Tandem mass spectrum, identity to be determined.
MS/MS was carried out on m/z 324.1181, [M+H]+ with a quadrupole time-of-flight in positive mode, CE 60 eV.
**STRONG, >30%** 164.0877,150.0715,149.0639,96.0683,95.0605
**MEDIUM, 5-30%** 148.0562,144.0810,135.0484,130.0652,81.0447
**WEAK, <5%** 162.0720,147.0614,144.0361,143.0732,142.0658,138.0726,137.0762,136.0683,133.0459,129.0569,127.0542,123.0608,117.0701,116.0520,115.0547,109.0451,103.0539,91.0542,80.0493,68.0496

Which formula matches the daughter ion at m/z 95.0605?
C5H7N2+
Formula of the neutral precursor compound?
C15H18FN3O2S
RDBE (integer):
8
Name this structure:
1-[(1,5-dimethyl-1H-pyrazol-4-yl)sulfonyl]-8-fluoro-7-methyl-1,2,3,4-tetrahydroquinoline
Report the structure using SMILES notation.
Cc1ccc2c(c1F)N(S(=O)(=O)c1cnn(C)c1C)CCC2
